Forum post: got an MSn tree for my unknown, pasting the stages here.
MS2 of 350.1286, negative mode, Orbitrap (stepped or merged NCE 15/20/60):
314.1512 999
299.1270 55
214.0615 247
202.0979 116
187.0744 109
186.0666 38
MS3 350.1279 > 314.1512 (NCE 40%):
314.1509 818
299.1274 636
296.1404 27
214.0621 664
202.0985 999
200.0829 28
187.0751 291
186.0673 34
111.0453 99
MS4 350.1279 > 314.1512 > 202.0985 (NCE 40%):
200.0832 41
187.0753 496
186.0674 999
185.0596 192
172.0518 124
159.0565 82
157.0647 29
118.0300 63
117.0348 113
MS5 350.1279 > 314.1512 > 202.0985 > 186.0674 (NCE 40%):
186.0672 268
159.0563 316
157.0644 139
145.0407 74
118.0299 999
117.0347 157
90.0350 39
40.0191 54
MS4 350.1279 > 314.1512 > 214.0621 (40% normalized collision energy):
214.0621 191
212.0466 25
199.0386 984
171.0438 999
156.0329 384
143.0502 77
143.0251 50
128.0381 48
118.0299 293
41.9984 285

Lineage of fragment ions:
C17H21ClN3O3- -(ClH)-> C17H20N3O3- -(C6H8O2)-> C11H12N3O- -(CH4)-> C10H8N3O-
C17H21ClN3O3- -(ClH)-> C17H20N3O3- -(C6H12O)-> C11H8N3O2-
{"adduct": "[M+Cl]-", "formula": "C17H21N3O3", "smiles": "COc1cccc(-c2cc(NC(=O)C3CCOCC3)n(C)n2)c1"}
